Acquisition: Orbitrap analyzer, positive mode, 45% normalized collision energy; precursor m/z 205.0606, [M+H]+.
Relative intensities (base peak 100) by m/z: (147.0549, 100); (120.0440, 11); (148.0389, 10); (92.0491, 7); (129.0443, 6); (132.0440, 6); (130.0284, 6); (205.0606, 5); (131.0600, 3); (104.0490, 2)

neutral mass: 204.0535
precursor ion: C10H9N2O3+
fragments: 147.0549 C8H7N2O+; 130.0284 C8H4NO+; 129.0443 C8H5N2+
formula: C10H8N2O3
rdbe: 8
class: Organoheterocyclic compounds / Diazanaphthalenes
groups: carboxylic acid; benzene ring; pyrimidine
smiles: c1ccc2ncn(CC(=O)O)c(=O)c2c1
